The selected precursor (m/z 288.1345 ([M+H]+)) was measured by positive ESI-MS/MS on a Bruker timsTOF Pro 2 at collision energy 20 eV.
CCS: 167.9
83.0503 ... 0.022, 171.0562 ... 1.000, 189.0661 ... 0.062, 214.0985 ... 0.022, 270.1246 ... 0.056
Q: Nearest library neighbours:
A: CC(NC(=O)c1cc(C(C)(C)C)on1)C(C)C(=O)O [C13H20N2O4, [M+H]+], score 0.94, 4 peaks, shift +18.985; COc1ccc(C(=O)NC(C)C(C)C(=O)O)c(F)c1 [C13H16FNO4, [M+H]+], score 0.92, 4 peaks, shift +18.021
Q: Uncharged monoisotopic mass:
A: 287.1270
Q: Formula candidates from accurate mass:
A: C15H17N3O3 (+0.8 ppm), C8H23ClN5O2P (-2.0 ppm), C10H20F3N3OS (-2.4 ppm), C9H19F2N3O5 (-7.2 ppm); 28 CHNOPSFCl formulas within 10 ppm
Q: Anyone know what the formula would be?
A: C15H17N3O3
Q: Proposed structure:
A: CC(NC(=O)c1ccc(-n2cccn2)cc1)C(C)C(=O)O
